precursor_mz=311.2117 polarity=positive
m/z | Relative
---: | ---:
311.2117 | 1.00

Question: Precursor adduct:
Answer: [M+H]+
Question: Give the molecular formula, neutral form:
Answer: C20H26N2O
Question: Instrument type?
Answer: Orbitrap ID-X
Question: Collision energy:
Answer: NCE 20
